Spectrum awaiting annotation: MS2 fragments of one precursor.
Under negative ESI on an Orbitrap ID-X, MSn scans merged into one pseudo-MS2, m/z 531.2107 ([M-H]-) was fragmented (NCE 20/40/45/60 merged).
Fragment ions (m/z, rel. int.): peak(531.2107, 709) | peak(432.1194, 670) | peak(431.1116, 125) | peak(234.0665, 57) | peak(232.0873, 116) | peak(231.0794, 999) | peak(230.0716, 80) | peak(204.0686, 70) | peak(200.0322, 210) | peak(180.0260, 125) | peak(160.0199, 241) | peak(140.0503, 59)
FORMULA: C29H27F3N6O
SMILES: Cc1ccc(C(=O)Nc2ccc(CN3CCN(C)CC3)c(C(F)(F)F)c2)cc1C#Cc1cnc2cccnn12
NAME: Ponatinib
